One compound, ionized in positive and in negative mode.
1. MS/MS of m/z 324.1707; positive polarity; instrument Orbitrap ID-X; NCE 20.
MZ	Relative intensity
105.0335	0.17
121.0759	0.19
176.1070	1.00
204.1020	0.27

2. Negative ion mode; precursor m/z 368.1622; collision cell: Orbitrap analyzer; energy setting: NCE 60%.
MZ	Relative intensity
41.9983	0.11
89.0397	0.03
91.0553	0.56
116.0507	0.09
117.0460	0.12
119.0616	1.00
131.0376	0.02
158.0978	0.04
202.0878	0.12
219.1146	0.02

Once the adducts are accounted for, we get 323.1634 from 324.1707 as [M+H]+; 323.1640 from 368.1622 as [M+HCOO]-.
Question: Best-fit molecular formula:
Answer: C19H21N3O2
Question: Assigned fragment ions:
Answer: from the [M+HCOO]- precursor, 202.0878 C12H12NO2-, 119.0616 C7H7N2-, 117.0460 C7H5N2-, 116.0507 C8H6N-, 41.9983 CNO-
Question: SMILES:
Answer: c1(C(=O)NC(C(=O)NN=Cc2ccccc2)C(C)C)ccccc1
